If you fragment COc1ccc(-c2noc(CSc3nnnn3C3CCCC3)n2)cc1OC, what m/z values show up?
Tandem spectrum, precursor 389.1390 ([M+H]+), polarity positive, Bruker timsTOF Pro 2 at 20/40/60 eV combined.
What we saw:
69.0701 2 C5H9+
71.9902 4
87.0011 11 C2H3N2S+
115.0069 51 C2H3N4S+
117.0045 3
125.0600 6 C7H9O2+
137.0597 2 C8H9O2+
143.0028 100
144.9986 6
152.0710 9
177.0663 12 C9H9N2O2+
179.0821 16 C9H11N2O2+
211.0655 49
213.0621 3
Ion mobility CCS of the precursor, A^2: 196.5
